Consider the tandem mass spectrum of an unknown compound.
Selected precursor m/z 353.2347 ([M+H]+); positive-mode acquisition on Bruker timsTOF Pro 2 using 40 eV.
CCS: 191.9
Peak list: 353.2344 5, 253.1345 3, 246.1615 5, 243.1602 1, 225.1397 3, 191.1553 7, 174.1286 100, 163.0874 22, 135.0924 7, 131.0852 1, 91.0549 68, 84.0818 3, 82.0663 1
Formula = C21H28N4O
Smiles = O=C(Cc1n[nH]c2c1CCCC2)NC1CCCN(Cc2ccccc2)C1
Name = N-(1-benzylpiperidin-3-yl)-2-(4,5,6,7-tetrahydro-1H-indazol-3-yl)acetamide
